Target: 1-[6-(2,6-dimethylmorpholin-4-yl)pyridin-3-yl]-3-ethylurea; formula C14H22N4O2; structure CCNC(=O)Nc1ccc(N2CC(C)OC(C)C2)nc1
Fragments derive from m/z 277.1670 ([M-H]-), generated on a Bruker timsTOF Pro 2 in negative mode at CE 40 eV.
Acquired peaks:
| m/z | rel. int. |
|---|---|
| 107.0486 | 6 |
| 120.0580 | 7 |
| 120.0601 | 3 |
| 133.0640 | 12 |
| 146.0720 | 100 |
| 147.0801 | 11 |
| 206.1299 | 28 |
